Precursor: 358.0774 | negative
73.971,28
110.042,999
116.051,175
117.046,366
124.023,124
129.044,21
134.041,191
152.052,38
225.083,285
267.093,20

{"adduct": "[M-H]-", "formula": "C16H14FN5O2S", "fragments": "134.041 C8H5FN-; 116.051 C8H6N-; 110.042 C6H5FN-", "smiles": "c1ccccc1-n1nnnc1CS(=O)CC(=O)Nc1cccc(F)c1", "name": "N-(3-fluorophenyl)-2-[(1-phenyl-1H-1,2,3,4-tetrazol-5-yl)methanesulfinyl]acetamide", "instrument": "Bruker timsTOF Pro 2", "collision_energy": "40 eV", "ccs": "174.4"}
